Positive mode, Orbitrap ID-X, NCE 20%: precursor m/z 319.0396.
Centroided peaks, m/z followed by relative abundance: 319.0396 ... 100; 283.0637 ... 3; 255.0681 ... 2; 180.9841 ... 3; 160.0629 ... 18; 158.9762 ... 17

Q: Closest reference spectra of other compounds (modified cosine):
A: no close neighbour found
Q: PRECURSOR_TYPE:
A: [M+H]+
Q: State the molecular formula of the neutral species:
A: C16H12Cl2N2O
Q: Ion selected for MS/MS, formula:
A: C16H13Cl2N2O+
Q: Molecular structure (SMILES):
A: c12ccccc1nc(C)c(=O)n2Cc1c(Cl)cccc1Cl
